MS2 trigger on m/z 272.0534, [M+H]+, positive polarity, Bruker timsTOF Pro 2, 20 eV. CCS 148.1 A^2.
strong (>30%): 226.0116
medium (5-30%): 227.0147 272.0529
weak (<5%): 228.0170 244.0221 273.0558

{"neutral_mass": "271.0456", "precursor_ion": "C12H9F3NO3+", "fragments": "226.0116 C10H3F3NO2+", "neutral_losses": "C2H6O (ethanol) to 226.0116", "formula": "C12H8F3NO3", "rdbe": "8", "groups": "ester; benzene ring; pyridine; aryl fluoride", "smiles": "CCOC(=O)c1c[nH]c2c(F)c(F)c(F)cc2c1=O"}
